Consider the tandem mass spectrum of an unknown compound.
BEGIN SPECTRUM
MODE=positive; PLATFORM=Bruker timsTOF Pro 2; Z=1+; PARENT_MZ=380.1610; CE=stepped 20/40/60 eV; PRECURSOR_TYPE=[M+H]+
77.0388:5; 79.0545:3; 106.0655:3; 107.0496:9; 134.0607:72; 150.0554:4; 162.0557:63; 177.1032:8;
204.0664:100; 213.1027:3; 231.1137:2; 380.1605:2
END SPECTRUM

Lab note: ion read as [M+H]+, so M = 380.1610 - 1.0073 = 379.1537 Da.
Against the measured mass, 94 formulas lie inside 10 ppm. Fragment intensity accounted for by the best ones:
C14H21N9O2S -0.4 ppm, 100%
C21H21N3O4 +1.4 ppm, 100%
C18H22FN3O5 -1.6 ppm, 100%
Rather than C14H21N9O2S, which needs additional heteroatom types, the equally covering C21H21N3O4 is selected (+1.4 ppm, RDBE 13).
Fragment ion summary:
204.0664 C11H10NO3+, loss of C10H12N2O
177.1032 C10H13N2O+, loss of C11H9NO3
162.0557 C9H8NO2+, loss of C12H14N2O2
150.0554 C8H8NO2+, loss of C13H14N2O2
134.0607 C8H8NO+, loss of C13H14N2O3
107.0496 C7H7O+, loss of C14H15N3O3
77.0388 C6H5+, loss of C15H17N3O4; phenyl
Annotation: O=C(CCN1C(=O)COc2ccccc21)Nc1cccc(N2CCCC2=O)c1, C21H21N3O4
